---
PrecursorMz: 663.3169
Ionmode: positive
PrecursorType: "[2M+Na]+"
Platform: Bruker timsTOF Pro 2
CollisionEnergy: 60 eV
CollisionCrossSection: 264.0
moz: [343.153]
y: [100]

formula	C19H20N4O
fragments	343.153 C19H20N4NaO+
